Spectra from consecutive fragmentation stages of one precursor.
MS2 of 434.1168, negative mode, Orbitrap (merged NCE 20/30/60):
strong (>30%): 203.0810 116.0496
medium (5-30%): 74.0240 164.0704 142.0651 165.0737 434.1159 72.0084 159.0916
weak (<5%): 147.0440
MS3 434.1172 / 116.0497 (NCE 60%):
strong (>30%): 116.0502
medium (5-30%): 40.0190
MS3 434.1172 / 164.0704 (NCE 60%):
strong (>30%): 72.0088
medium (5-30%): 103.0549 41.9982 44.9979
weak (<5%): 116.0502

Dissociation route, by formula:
C23H20N3O4S-, minus C15H14N2O4S gives C8H6N-
Q: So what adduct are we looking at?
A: [M-H]-
Q: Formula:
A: C23H21N3O4S
Q: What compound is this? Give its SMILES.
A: COc1ccc(-c2nc(CC(=O)NC(Cc3c[nH]c4ccccc34)C(=O)O)cs2)cc1
